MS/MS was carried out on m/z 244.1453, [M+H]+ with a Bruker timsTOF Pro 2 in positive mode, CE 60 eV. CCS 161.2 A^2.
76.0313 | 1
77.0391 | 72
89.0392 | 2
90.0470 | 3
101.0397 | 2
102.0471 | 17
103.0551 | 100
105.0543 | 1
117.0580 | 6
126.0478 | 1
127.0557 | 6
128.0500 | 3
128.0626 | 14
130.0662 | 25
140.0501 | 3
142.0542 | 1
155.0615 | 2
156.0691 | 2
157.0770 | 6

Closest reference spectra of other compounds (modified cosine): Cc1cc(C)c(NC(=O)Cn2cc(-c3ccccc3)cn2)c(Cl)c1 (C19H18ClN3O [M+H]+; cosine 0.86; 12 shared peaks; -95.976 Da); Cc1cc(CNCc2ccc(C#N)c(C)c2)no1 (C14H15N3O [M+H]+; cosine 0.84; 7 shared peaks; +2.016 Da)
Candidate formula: C14H17N3O
What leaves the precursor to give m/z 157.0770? C4H9NO
Any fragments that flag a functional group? 77.0391 = phenyl
Enter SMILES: CCCNC(=O)Cn1cc(-c2ccccc2)cn1
Name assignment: 2-(4-phenyl-1H-pyrazol-1-yl)-N-propylacetamide
